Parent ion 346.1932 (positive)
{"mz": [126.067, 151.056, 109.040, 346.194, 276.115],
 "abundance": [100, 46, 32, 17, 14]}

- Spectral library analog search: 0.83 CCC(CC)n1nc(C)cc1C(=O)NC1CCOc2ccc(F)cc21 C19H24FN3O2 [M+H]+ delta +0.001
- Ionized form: [M+H]+
- what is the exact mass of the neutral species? 345.1853
- Formulas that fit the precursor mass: C19H24FN3O2 (+1.9 ppm), C9H25F2N9OS (-3.4 ppm), C18H29ClFNO2 (-3.4 ppm), C19H27N3OS (-4.5 ppm); 41 CHNOPSFCl formulas within 10 ppm
- Write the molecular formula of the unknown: C19H24FN3O2
- Which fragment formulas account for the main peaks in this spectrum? 276.115 C14H15FN3O2+, 151.056 C9H8FO+, 126.067 C5H8N3O+
- Which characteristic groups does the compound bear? amide, benzene ring, pyrazole, aryl fluoride
- SMILES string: CCC(CC)n1nc(C)cc1C(=O)NC1CCOc2c(F)cccc21
- Instrument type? Bruker timsTOF Pro 2
- Energy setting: 20 eV
- CCS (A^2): 188.9
